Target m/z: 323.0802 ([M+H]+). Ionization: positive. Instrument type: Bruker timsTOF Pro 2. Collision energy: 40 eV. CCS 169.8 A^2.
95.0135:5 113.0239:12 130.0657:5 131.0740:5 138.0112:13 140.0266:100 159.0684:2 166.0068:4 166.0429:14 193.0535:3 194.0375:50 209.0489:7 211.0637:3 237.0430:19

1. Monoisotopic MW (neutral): 322.0720
2. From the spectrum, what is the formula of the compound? C15H15ClN2O4
3. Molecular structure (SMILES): O=C1C(NC(=O)C2(C(=O)O)CC2)CCN1c1ccccc1Cl
